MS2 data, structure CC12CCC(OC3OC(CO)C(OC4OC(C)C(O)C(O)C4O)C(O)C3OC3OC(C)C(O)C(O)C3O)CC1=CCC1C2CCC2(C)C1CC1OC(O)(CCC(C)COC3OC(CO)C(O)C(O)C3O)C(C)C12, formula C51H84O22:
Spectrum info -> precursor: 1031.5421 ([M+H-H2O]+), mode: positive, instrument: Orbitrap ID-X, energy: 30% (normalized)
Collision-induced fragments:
85.028:999 [C4H5O2+] | 253.195:656 | 129.054:561 [C6H9O3+] | 71.049:409 [C4H7O+] | 271.206:308 | 147.065:190 [C6H11O4+] | 109.065:153 | 111.044:122 [C6H7O2+] | 115.075:119 | 69.070:116 [C5H9+] |
127.039:99 [C6H7O3+] | 157.101:99 | 109.101:88 | 83.049:83 [C5H7O+] | 167.106:73 | 239.092:72 [C12H15O5+] | 159.117:61 | 147.116:55 | 97.028:51 [C5H5O2+] | 145.049:50 [C6H9O4+]
